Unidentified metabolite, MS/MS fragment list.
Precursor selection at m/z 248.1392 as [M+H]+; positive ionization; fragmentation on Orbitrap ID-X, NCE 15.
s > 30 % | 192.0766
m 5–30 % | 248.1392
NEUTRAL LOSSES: C4H8 (butene) to 192.0766
FORMULA: C13H17N3O2
SMILES: Cc1cc(C(=O)O)c2c(C)nn(C(C)(C)C)c2n1
